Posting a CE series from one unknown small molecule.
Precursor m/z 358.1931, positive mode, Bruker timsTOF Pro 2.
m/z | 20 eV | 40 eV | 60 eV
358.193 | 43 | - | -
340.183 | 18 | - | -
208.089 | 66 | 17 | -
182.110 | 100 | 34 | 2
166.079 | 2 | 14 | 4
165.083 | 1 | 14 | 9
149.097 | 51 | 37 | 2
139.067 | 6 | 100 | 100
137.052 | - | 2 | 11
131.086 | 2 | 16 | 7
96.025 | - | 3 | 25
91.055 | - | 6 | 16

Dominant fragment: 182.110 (C9H13FN3+) at low energy, 139.067 (C7H8FN2+) at high energy.
What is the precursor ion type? [M+H]+
Proposed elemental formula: C20H24FN3O2
Proposed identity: 1-[4-(5-fluoropyridin-2-yl)piperazin-1-yl]-2-hydroxy-2-methyl-3-phenylbutan-1-one
Assigned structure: CC(c1ccccc1)C(C)(O)C(=O)N1CCN(c2ccc(F)cn2)CC1
